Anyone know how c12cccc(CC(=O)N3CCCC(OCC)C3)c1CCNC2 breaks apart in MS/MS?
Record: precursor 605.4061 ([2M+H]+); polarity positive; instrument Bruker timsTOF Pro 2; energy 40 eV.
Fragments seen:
mz,intensity,formula
84.081,32,C5H10N+
128.108,28,C7H14NO+
130.123,35,C7H16NO+
240.139,23,C16H18NO+
286.181,87,C18H24NO2+
303.208,999,C18H27N2O2+
